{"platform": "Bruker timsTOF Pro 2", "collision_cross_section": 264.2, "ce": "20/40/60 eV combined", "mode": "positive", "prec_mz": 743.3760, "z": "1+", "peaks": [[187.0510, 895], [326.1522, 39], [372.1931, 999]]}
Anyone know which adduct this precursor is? [2M+H]+. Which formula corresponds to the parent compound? C20H25N3O4. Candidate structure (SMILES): C(CC(=O)OCC)C1CCCN(C(=O)c2ccc(-c3nnc(C)o3)cc2)C1. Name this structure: ethyl 3-{1-[4-(5-methyl-1,3,4-oxadiazol-2-yl)benzoyl]piperidin-3-yl}propanoate.
